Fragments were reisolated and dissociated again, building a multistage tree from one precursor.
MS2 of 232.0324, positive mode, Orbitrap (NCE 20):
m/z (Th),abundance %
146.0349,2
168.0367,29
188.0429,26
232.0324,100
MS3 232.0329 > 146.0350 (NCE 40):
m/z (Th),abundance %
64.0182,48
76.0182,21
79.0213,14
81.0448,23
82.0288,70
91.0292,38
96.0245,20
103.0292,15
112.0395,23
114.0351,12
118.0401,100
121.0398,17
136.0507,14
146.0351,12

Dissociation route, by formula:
C8H5F3N3O2+ -(CHF3O)-> C7H4N3O+
Adduct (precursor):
[M+H]+
Which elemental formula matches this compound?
C8H4F3N3O2
Deduced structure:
O=C(O)c1nnc2c(C(F)(F)F)cccn12
